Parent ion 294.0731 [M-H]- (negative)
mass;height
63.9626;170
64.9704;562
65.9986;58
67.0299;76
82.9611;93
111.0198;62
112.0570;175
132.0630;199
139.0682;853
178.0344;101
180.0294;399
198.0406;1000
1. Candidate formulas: C10H15F2N3O3S (+0.5 ppm), C12H19ClFNO2S (-1.8 ppm), C6H17ClF2N5O2P (+9.3 ppm); 46 CHNOPSFCl formulas within 10 ppm
2. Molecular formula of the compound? C10H15F2N3O3S
3. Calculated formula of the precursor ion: C10H14F2N3O3S-
4. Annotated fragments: 198.0406 C6H10F2NO2S-, 178.0344 C6H9FNO2S-, 132.0630 C6H8F2N-, 112.0570 C6H7FN-, 67.0299 C3H3N2-, 65.9986 C3NO-, 64.9704 HO2S-, 63.9626 O2S-
5. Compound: 3-amino-N-(4,4-difluorocyclohexyl)-5-methyl-1,2-oxazole-4-sulfonamide
6. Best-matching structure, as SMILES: Cc1onc(N)c1S(=O)(=O)NC1CCC(F)(F)CC1
7. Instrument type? Bruker timsTOF Pro 2
8. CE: 40 eV
9. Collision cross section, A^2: 158.2
